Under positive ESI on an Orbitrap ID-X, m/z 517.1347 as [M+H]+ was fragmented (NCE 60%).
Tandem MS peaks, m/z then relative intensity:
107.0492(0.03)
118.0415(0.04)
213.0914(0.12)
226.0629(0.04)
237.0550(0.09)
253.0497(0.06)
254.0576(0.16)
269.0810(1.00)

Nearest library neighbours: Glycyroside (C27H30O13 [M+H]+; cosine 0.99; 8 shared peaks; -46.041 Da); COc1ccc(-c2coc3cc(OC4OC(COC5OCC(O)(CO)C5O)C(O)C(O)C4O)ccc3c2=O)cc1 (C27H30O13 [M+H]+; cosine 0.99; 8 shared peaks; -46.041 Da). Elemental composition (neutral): C25H24O12. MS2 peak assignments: 269.0810 C16H13O4+; 254.0576 C15H10O4+; 253.0497 C15H9O4+; 237.0550 C15H9O3+; 226.0629 C14H10O3+. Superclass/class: Isoflavonoids / Isoflavonoid O-glycosides. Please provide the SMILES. COc1ccc(-c2coc3cc(OC4OC(COC(=O)CC(=O)O)C(O)C(O)C4O)ccc3c2=O)cc1. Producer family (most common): Fabaceae.
